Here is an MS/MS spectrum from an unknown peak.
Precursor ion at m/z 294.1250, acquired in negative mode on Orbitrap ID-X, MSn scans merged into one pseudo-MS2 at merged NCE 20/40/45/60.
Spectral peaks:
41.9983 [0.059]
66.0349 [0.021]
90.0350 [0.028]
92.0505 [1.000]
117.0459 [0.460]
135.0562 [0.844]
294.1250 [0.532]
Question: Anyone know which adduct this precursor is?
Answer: [M-H]-
Question: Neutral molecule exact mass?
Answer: 295.1321
Question: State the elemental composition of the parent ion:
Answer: C17H16N3O2-
Question: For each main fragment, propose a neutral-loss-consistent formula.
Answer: 135.0562 C7H7N2O-; 117.0459 C7H5N2-; 92.0505 C6H6N-; 41.9983 CNO-
Question: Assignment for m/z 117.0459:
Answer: C7H5N2-
Question: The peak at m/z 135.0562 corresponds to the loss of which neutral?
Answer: C10H9NO
Question: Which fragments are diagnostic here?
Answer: 41.9983 = cyanate
Question: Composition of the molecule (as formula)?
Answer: C17H17N3O2
Question: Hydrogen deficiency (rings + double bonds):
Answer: 11
Question: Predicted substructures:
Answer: amide; secondary amine; benzene ring
Question: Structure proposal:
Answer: NC(=O)c1ccc(NC(=O)C2Cc3ccccc3CN2)cc1
